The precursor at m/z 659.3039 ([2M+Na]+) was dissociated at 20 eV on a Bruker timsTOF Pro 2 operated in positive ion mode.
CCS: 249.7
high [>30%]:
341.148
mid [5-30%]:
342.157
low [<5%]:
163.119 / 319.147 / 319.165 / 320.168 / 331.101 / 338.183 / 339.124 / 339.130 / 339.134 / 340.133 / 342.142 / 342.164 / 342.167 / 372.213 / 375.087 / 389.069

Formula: C17H22N2O4
